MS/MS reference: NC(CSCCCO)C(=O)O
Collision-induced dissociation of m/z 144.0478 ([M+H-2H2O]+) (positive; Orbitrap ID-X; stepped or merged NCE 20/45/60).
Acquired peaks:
BEGIN PEAKS
- 65.0385 : 4
- 70.9949 : 4 "C3H3S+"
- 72.0027 : 4 "C3H4S+"
- 80.0493 : 3
- 112.0215 : 16 "C5H6NS+"
- 113.0293 : 57 "C5H7NS+"
- 126.0372 : 16 "C6H8NS+"
- 144.0478 : 100 "C6H10NOS+"
END PEAKS
